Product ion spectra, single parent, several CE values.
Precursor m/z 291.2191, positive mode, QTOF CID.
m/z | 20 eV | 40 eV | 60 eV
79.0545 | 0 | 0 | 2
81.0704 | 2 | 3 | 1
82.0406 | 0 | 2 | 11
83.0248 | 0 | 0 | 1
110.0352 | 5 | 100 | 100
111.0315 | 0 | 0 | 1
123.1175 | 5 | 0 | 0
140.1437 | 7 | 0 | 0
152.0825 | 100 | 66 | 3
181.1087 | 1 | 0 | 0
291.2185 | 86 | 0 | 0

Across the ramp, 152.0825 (C7H10N3O+) is the base peak at the low end and 110.0352 (C4H4N3O+) at the high end.
{"adduct": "[M+H]+", "formula": "C16H26N4O", "smiles": "CCCn1cc(NC(=O)N2CC3(CCC3)C2C(C)C)cn1", "name": "1-(propan-2-yl)-N-(1-propyl-1H-pyrazol-4-yl)-2-azaspiro[3.3]heptane-2-carboxamide"}
